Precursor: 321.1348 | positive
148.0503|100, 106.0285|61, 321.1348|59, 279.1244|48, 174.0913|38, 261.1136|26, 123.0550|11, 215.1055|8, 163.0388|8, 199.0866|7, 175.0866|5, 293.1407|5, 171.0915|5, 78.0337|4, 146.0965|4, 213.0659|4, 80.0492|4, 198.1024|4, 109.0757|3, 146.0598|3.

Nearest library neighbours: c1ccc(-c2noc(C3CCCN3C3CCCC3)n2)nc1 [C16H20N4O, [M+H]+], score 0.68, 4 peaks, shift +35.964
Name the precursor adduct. [M+H]+
Possible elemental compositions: C18H16N4O2 (+0.6 ppm), C13H19F3N4S (-2.3 ppm), C12H22Cl2N6 (-2.4 ppm), C7H19ClF2N8O2 (-3.8 ppm); 26 CHNOPSFCl formulas within 5 ppm
Formula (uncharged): C18H16N4O2
Major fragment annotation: 279.1244 C16H15N4O+, 261.1136 C16H13N4+, 199.0866 C12H11N2O+, 174.0913 C11H12NO+, 148.0503 C7H6N3O+
Detected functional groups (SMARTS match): lactam; benzene ring; pyridine
Structure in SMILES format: c1(C)cccc(N2CC(c3noc(-c4ccncc4)n3)CC2=O)c1
Instrument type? Orbitrap ID-X
CE: NCE 30
